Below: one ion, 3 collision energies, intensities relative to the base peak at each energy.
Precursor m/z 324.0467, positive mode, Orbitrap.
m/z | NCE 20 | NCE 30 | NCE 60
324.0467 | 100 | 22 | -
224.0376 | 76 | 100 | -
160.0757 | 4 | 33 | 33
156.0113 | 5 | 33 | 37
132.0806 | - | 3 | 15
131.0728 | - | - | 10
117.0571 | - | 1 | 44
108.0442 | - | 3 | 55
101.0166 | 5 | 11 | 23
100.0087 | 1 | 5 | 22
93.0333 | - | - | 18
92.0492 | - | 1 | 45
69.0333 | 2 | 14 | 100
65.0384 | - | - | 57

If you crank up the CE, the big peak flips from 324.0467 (C13H14N3O3S2+) to 69.0333 (C4H5O+).
Question: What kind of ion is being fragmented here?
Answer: [M+H]+
Question: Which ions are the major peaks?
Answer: 224.0376 C10H10NO3S+; 160.0757 C10H10NO+; 156.0113 C6H6NO2S+; 132.0806 C9H10N+; 131.0728 C9H9N+; 117.0571 C8H7N+; 101.0166 C3H5N2S+; 100.0087 C3H4N2S+
Question: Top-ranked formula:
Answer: C13H13N3O3S2
Question: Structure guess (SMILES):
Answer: O=C(Nc1ccc(S(=O)(=O)Nc2nccs2)cc1)C1CC1
